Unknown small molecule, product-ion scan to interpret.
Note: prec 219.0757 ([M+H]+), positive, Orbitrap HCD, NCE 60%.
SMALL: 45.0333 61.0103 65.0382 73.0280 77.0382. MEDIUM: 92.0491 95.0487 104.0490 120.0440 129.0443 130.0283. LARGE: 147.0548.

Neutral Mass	218.0691
Precursor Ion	C11H11N2O3+
Formula	C11H10N2O3
Class	Organoheterocyclic compounds / Diazanaphthalenes
Groups	carboxylic acid, benzene ring, pyrimidine
Smiles	O=C(O)CCn1cnc2ccccc2c1=O
